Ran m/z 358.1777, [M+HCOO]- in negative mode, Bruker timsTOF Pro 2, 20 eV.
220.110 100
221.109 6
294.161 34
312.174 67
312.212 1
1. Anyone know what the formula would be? C18H23N3O2
2. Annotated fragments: 312.174 C18H22N3O2-, 294.161 C18H20N3O-, 220.110 C11H14N3O2-
3. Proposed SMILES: CC(NC(=O)C1CCn2ccnc2C1)C(O)Cc1ccccc1
4. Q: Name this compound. N-(3-hydroxy-4-phenylbutan-2-yl)-5H,6H,7H,8H-imidazo[1,2-a]pyridine-7-carboxamide
